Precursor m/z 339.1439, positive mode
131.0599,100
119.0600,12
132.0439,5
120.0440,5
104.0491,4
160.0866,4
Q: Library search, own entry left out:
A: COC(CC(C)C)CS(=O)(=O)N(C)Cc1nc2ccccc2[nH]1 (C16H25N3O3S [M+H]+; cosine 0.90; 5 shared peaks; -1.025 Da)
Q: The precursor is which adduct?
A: [M+H]+
Q: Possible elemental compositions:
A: C12H19N8O2P (-0.7 ppm), C14H22F3N2O2P (-1.4 ppm), C18H18N4O3 (-3.7 ppm), C12H22F4O6 (+4.1 ppm); 31 CHNOPSFCl formulas within 5 ppm
Q: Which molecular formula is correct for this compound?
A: C18H18N4O3
Q: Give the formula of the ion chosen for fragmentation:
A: C18H19N4O3+
Q: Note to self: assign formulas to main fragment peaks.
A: 160.0866 C9H10N3+, 132.0439 C8H6NO+, 131.0599 C8H7N2+, 120.0440 C7H6NO+, 119.0600 C7H7N2+, 104.0491 C7H6N+
Q: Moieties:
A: ester; amide; methoxy; secondary amine; benzene ring; imidazole
Q: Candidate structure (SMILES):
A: COC(=O)c1ccccc1NC(=O)CNCn1cnc2ccccc21
Q: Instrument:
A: Orbitrap ID-X
Q: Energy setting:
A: NCE 60
